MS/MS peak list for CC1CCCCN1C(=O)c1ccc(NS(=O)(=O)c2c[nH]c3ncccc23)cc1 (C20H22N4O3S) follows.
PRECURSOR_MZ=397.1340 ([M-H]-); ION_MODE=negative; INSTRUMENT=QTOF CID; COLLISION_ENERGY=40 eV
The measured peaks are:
117.046 100
180.000 19
116.038 18
132.033 16
216.127 11
333.171 10
397.134 3
Ion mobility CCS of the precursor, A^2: 184.6
